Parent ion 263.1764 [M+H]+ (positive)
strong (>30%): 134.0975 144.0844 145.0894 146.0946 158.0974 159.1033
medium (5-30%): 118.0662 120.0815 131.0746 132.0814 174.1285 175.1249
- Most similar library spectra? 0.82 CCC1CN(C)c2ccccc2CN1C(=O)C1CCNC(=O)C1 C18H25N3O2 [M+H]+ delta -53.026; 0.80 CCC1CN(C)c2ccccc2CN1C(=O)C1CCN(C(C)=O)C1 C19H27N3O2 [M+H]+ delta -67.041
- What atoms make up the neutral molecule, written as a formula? C15H22N2O2
- SMILES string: CCC1CN(C)c2ccccc2CN1C(=O)COC
- Assigned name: 1-(3-ethyl-1-methyl-2,3,4,5-tetrahydro-1H-1,4-benzodiazepin-4-yl)-2-methoxyethan-1-one
- MS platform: Bruker timsTOF Pro 2
- Which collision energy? 40 eV
- CCS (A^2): 158.0
